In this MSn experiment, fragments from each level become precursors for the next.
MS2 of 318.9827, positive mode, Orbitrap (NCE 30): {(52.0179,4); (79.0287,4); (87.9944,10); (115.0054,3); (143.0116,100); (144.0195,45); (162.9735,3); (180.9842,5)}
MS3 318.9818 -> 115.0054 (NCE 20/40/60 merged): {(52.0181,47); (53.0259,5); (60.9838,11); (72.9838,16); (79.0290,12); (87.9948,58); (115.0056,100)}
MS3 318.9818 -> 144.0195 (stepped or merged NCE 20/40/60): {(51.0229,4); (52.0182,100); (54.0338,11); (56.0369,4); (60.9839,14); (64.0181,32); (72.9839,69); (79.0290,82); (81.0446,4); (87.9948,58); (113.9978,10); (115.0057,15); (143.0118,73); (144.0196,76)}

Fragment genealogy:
C10H9Cl2N4O2S+ -(C6H5ClN2O2S)-> C4H4ClN2+
Question: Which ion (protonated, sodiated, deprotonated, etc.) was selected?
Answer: [M+H]+
Question: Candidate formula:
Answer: C10H8Cl2N4O2S
Question: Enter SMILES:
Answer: O=S(=O)(NNc1ccc(Cl)nn1)c1ccc(Cl)cc1
Question: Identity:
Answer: 4-chloro-N'-(6-chloro-3-pyridazinyl)benzenesulfonohydrazide
